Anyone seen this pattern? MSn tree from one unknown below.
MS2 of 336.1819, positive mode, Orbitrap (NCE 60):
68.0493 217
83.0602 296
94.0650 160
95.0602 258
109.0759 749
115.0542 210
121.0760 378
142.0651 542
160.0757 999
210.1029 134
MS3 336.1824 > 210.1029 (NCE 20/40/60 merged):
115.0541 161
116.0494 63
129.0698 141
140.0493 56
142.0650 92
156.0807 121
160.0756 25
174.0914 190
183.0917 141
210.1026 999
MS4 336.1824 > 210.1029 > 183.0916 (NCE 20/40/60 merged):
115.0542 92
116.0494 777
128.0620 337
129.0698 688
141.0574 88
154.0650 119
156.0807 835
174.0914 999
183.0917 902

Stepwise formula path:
C19H22N5O+ -(C6H10N2O)-> C13H12N3+ -(CHN)-> C12H11N2+
Fragmented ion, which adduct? [M+H]+
Molecular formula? C19H21N5O
Annotation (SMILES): Cc1cc(C(=O)N2CC(N)C(c3cn(C)cn3)C2)nc2ccccc12
Identity: rac-(3R,4S)-4-(1-methyl-1H-imidazol-4-yl)-1-(4-methylquinoline-2-carbonyl)pyrrolidin-3-amine
